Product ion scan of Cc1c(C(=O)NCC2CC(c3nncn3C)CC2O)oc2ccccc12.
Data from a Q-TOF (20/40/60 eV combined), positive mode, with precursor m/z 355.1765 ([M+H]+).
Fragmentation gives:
strong [30-100%]: [355.1773, 159.0448, 162.1034, 337.1670]
medium [5-30%]: [205.1092, 103.0553, 147.0798, 77.0398, 146.0723]
weak [0-5%]: [84.0568, 131.0498, 79.0553, 180.1142, 150.1032, 319.1564, 236.1080]
CCS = 187.3
